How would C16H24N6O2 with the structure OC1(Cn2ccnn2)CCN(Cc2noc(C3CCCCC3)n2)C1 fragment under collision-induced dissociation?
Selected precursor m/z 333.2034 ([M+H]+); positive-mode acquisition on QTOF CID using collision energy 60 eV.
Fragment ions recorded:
   ProductMz        Abund        label
     181.108            2    C8H13N4O+
     163.098            2     C8H11N4+
     112.076           30     C6H10NO+
     106.065            2
      98.060           16      C5H8NO+
      96.081          100      C6H10N+
      95.073            9       C6H9N+
      95.061            2      C5H7N2+
      94.066           11       C6H8N+
      84.044           12      C4H6NO+
      83.085            2       C6H11+
      82.065           21       C5H8N+
      80.050            6       C5H6N+
      70.065            6       C4H8N+
      70.041            2      C2H4N3+
      68.049            3       C4H6N+
      67.054            3        C5H7+
      67.042            2       C4H5N+
Collision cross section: 183.5
